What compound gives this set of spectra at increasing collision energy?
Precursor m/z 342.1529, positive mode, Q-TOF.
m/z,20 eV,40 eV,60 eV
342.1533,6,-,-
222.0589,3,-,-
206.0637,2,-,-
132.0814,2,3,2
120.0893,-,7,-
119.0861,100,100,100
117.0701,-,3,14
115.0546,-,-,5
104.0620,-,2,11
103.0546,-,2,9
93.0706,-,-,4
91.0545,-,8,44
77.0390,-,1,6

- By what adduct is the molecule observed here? [M+H]+
- Which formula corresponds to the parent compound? C20H23NO2S
- Output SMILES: Cc1ccc(C)c(CS(=O)CC(=O)N2CCc3ccccc3C2)c1
